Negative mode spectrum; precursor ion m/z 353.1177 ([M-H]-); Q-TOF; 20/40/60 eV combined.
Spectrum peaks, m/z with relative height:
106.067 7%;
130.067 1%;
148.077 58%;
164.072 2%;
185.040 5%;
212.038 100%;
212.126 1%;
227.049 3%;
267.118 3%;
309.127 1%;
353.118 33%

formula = C16H22N2O5S
precursor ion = C16H21N2O5S-
name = 1-(3-acetamido-4-methylbenzenesulfonyl)-2-ethylpyrrolidine-2-carboxylic acid
smiles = CCC1(C(=O)O)CCCN1S(=O)(=O)c1ccc(C)c(NC(C)=O)c1
